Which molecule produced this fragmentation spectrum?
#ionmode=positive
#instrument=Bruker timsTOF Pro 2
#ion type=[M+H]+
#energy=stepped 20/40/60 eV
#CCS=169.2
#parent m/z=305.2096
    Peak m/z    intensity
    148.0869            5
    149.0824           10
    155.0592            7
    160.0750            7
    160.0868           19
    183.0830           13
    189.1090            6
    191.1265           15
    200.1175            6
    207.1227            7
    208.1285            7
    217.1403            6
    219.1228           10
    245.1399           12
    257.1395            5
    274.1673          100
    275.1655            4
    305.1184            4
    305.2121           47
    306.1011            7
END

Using [M+H]+, the arithmetic 305.2096 - 1.0073 gives 304.2023 Da for M.
Formula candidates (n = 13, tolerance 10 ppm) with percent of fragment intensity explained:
C12H25FN6O2 +0.1 ppm, 58%
C15H24N6O +3.8 ppm, 72%
C10H24F4N6 +8.1 ppm, 57%
C14H28N2O5 +8.2 ppm, 68%
With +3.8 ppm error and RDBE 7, C15H24N6O fits the fragments better than the alternatives.
Key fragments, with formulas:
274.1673 C14H20N5O+, loss of CH5N
207.1227 C10H15N4O+, loss of C5H10N2
149.0824 C7H9N4+, loss of C8H16N2O
148.0869 C8H10N3+, loss of C7H15N3O
Substructures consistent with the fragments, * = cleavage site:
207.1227 *C(=O)Nc1cnn(CCN(CC)CC)c1
Match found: C15H24N6O / CCN(CC)CCn1cc(NC(=O)Cn2cc(C)cn2)cn1
